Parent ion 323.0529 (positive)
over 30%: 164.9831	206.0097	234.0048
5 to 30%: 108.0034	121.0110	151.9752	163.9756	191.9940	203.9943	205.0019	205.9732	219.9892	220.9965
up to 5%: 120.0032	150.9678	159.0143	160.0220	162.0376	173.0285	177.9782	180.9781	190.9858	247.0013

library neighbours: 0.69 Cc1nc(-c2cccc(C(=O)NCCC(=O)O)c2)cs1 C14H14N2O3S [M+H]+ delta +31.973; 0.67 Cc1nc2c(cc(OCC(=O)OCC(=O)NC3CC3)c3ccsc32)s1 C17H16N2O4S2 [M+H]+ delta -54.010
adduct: [M+H]+
candidate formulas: C16H9F3O4 (+1.0 ppm), C14H14N2O3S2 (+3.2 ppm), C12H16FO5PS (+5.0 ppm), C15H15O4PS (+8.6 ppm); 100 CHNOPSFCl formulas within 10 ppm
formula: C14H14N2O3S2
fragments: 234.0048 C11H8NOS2+; 220.9965 C10H7NOS2+; 206.0097 C10H8NS2+; 205.0019 C10H7NS2+; 203.9943 C10H6NS2+
groups: amide, benzene ring, thiophene, thiazole
smiles: CCONC(=O)COc1cc2sc(C)nc2c2sccc12
name: N-ethoxy-2-({4-methyl-5,12-dithia-3-azatricyclo[7.3.0.0,2,6]dodeca-1(9),2(6),3,7,10-pentaen-8-yl}oxy)acetamide
instrument: Bruker timsTOF Pro 2
collision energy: 60 eV
ccs: 175.6
